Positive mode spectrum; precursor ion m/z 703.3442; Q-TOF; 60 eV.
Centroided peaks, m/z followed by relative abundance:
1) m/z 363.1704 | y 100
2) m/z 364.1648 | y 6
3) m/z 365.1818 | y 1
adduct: [2M+Na]+
formula: C20H24N2O3
precursor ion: C40H48N4NaO6+
